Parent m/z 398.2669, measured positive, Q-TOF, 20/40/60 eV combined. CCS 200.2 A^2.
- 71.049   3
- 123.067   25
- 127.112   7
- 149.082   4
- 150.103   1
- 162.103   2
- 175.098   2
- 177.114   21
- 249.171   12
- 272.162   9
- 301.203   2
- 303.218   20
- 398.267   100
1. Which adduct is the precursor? [M+H]+
2. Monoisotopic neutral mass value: 397.2590
3. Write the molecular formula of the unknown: C21H31N7O
4. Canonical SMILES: CC(C)C1OCCCC1Nc1cc(N2CCC(Nc3cccnn3)CC2)ncn1
5. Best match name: N-[2-(propan-2-yl)oxan-3-yl]-6-{4-[(pyridazin-3-yl)amino]piperidin-1-yl}pyrimidin-4-amine
